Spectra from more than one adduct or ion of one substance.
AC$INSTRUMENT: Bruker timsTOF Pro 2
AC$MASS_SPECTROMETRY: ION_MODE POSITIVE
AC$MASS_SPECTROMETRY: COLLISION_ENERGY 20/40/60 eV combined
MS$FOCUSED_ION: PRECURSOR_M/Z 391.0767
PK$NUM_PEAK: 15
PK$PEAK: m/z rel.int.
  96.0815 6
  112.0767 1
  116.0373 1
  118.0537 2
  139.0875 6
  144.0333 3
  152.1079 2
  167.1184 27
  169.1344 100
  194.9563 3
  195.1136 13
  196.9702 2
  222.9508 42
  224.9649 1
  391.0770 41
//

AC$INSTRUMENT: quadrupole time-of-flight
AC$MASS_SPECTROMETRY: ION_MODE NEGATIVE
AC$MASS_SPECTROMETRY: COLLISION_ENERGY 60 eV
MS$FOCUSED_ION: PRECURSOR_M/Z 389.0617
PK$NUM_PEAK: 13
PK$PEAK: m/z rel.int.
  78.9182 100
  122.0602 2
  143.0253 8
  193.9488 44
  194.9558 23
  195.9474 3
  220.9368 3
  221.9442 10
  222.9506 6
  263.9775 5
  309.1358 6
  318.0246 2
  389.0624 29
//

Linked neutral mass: 390.0694 from 391.0767 as [M+H]+; 390.0690 from 389.0617 as [M-H]-
FORMULA	C17H19BrN4O2
FRAGMENTS	from the [M-H]- precursor, 221.9442 C8H3BrN2O-; 194.9558 C7H4BrN2-; 193.9488 C7H3BrN2-; 143.0253 C8H3N2O-; 78.9182 Br-
SMILES	c1[nH]c2ncc(Br)cc2c1C(=O)N1CCC2(CCN(C)C2=O)CC1
NAME	8-{5-bromo-1H-pyrrolo[2,3-b]pyridine-3-carbonyl}-2-methyl-2,8-diazaspiro[4.5]decan-1-one
